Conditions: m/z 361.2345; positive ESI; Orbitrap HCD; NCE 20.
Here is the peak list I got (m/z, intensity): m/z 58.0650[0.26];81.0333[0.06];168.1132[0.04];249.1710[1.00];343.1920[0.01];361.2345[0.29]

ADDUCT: [M+NH4]+
NEUTRAL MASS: 343.2008
CANDIDATE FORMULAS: C18H25N5O2 (-0.4 ppm), C9H27FN9O2P (-0.8 ppm), C18H33NOS2 (+0.9 ppm); 14 CHNOPSFCl formulas within 5 ppm
FORMULA: C18H25N5O2
FRAGMENTS: 249.1710 C13H21N4O+; 81.0333 C5H5O+; 58.0650 C3H8N+
GROUPS: carbamate; pyridine; pyrazole
SMILES: CC(C)(C)OC(=O)N1CCCN(c2cc(-c3ccncc3)[nH]n2)CC1
